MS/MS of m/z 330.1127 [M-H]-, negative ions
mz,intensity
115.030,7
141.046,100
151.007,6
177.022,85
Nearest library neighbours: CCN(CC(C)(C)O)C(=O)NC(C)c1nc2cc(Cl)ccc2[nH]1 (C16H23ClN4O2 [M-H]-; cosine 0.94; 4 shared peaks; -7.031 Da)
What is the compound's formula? C16H18ClN5O
Formula, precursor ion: C16H17ClN5O-
Structure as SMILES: CC(NC(=O)c1ccnn1C(C)C)c1nc2cc(Cl)ccc2[nH]1
Which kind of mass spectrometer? Bruker timsTOF Pro 2
Which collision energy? 60 eV
CCS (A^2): 195.0
